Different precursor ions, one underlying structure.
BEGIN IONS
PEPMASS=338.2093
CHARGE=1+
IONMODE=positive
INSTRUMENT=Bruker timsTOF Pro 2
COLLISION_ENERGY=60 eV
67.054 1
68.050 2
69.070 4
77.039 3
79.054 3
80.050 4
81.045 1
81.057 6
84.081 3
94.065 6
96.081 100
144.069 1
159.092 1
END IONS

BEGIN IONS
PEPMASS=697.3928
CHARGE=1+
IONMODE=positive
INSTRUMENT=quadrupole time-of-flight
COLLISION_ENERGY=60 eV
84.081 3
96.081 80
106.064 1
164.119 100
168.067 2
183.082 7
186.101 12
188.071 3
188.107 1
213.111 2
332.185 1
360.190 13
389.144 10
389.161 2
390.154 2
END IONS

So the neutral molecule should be 337.2020 from 338.2093 as [M+H]+; 337.2018 from 697.3928 as [2M+Na]+.
FORMULA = C18H23N7
FRAGMENTS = from the [M+H]+ precursor, 96.081 C6H10N+, 94.065 C6H8N+, 81.057 C5H7N+, 80.050 C5H6N+, 69.070 C5H9+
SMILES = Cc1cccc(C)c1-n1nnnc1CN1CCCC1Cn1cccn1
NAME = 1-(2,6-dimethylphenyl)-5-({2-[(1H-pyrazol-1-yl)methyl]pyrrolidin-1-yl}methyl)-1H-1,2,3,4-tetrazole
